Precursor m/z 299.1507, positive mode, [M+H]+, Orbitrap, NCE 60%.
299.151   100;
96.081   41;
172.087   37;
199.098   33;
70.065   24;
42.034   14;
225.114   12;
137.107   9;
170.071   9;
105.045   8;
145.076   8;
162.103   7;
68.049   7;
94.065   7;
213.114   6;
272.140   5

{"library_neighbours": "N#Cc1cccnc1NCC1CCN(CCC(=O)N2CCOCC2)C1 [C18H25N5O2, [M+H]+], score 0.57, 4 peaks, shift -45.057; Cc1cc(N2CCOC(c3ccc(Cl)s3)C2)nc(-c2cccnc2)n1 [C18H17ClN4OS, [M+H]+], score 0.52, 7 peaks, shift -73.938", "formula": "C16H18N4O2", "precursor_ion": "C16H19N4O2+", "name": "7-[6-methyl-2-(pyridin-3-yl)pyrimidin-4-yl]-3,9-dioxa-7-azabicyclo[3.3.1]nonane", "smiles": "C1C2COCC(CN1c1cc(C)nc(-c3cccnc3)n1)O2"}
